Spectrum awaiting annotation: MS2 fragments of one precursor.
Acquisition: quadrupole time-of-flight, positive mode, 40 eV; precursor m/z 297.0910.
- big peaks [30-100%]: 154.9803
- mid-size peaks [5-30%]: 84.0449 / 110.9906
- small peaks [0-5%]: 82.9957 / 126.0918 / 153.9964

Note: [M+H]+ assumed; M = 297.0910 - 1.0073 = 296.0837 Da.
Taking C13H16N2O4S from the 48 candidates at 10 ppm (+2.2 ppm error, RDBE 7).
Assign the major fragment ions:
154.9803 C6H3O3S+, loss of C7H14N2O
153.9964 C6H4NO2S+, loss of C7H13NO2
126.0918 C7H12NO+, loss of C6H5NO3S
110.9906 C5H3OS+, loss of C8H14N2O3
84.0449 C4H6NO+, loss of C9H11NO3S
Substructures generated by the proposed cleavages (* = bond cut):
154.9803 *C(=O)c1ccc(C(=O)O)s1
153.9964 *NC(=O)c1ccc(C(*)=O)s1
126.0918 *C1CCN(C(C)C)C1=O
So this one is 5-{[2-oxo-1-(propan-2-yl)pyrrolidin-3-yl]carbamoyl}thiophene-2-carboxylic acid, C13H16N2O4S, with SMILES CC(C)N1CCC(NC(=O)c2ccc(C(=O)O)s2)C1=O.
Other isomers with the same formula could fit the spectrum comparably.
